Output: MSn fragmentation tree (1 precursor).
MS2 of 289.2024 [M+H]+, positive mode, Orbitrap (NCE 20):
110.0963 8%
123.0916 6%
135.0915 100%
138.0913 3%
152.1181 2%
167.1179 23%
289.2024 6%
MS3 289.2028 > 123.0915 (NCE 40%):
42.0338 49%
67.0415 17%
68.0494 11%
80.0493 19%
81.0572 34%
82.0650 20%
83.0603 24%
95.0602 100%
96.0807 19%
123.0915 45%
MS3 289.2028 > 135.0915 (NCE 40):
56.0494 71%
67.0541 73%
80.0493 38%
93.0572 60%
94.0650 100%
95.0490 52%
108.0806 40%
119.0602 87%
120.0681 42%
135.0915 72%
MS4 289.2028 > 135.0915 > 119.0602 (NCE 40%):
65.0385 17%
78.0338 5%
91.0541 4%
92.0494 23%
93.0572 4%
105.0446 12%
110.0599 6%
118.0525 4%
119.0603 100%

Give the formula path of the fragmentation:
C16H25N4O+ -(C9H14N2O)-> C7H11N2+
C16H25N4O+ -(C8H14N2O)-> C8H11N2+ -(CH4)-> C7H7N2+
{"formula": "C16H24N4O", "smiles": "Cn1ncc(C2CC2)c1CNC(=O)C1NCC12CCCC2"}
